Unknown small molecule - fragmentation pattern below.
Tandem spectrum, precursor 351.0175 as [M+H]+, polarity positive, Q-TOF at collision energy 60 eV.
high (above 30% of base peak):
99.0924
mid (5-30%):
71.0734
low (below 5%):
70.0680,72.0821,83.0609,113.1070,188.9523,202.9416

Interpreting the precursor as [M+H]+ gives M = 351.0175 - 1.0073, i.e. 350.0102 Da.
Allowing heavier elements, C12H16BrFN2O2S fits at +0.7 ppm (RDBE 5).
Fragment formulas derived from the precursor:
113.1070 C6H13N2+, loss of C6H4BrFO2S
99.0924 C5H11N2+, loss of C7H6BrFO2S
72.0821 C4H10N+, loss of C8H7BrFNO2S
71.0734 C4H9N+, loss of C8H8BrFNO2S
Result: 1-(2-bromo-4-fluorobenzenesulfonyl)-3,5-dimethylpiperazine | C12H16BrFN2O2S | CC1CN(S(=O)(=O)c2ccc(F)cc2Br)CC(C)N1
